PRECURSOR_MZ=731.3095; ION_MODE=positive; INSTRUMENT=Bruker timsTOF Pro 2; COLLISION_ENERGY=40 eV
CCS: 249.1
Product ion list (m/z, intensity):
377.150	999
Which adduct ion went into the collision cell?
[2M+Na]+
Neutral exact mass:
354.1604
Provide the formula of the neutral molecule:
C18H19FN6O
